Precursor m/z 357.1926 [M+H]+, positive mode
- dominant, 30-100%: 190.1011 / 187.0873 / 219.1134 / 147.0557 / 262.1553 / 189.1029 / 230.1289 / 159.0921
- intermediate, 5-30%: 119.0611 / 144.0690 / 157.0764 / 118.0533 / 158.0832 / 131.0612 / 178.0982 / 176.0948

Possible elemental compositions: C19H24N4O3 (+1.4 ppm), C13H25N8O2P (+4.3 ppm), C13H29ClN4O5 (+7.5 ppm), C16H34Cl2N2S (+9.4 ppm); 52 CHNOPSFCl formulas within 10 ppm
Formula: C19H24N4O3
Fragment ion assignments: 219.1134 C12H15N2O2+; 187.0873 C11H11N2O+; 147.0557 C8H7N2O+
Compute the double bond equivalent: 10
Resolved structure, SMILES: c1cc(N2CC(OC)CC2COc2cccnc2)ncc1C(=O)N(C)C
Name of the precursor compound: 6-[(2S,4R)-4-methoxy-2-[(pyridin-3-yloxy)methyl]pyrrolidin-1-yl]-N,N-dimethylpyridine-3-carboxamide
MS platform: Bruker timsTOF Pro 2
CE: 60 eV
CCS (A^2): 178.2
